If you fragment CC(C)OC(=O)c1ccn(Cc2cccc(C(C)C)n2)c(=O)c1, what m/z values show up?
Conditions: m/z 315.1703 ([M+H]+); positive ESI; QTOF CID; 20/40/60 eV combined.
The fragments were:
77.040 ... 65 C6H5+
79.055 ... 99
91.055 ... 114 C7H7+
93.068 ... 149
119.074 ... 249 C8H9N+
134.097 ... 387 C9H12N+
273.125 ... 1000 C15H17N2O3+
315.171 ... 887 C18H23N2O3+
